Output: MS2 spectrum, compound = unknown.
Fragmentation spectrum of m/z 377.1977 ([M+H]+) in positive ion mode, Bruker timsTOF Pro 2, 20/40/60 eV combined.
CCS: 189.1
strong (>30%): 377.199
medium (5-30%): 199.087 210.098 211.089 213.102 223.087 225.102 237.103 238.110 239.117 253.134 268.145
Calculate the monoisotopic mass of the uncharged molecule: 376.1899
Major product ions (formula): 268.145 C16H18N3O+, 253.134 C16H17N2O+, 238.110 C15H14N2O+, 237.103 C15H13N2O+, 225.102 C14H13N2O+, 223.087 C14H11N2O+, 213.102 C13H13N2O+, 211.089 C13H11N2O+
Anyone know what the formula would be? C22H24N4O2
What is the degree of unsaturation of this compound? 13
Functional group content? amide; methoxy; nitrile; benzene ring; piperidine; pyrimidine
SMILES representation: COc1ccccc1-c1ccnc(C2CCN(C(=O)C3(C#N)CC3C)CC2)n1
Known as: 1-{4-[4-(2-methoxyphenyl)pyrimidin-2-yl]piperidine-1-carbonyl}-2-methylcyclopropane-1-carbonitrile
